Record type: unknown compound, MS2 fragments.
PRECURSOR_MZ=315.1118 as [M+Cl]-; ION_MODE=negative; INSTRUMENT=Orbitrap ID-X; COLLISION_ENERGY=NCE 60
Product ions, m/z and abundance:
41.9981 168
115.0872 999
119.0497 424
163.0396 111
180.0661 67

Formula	C14H20N2O4
Smiles	NC(C(=O)NC(Cc1ccc(O)cc1)C(=O)O)C(C)C
Name	Val-Tyr
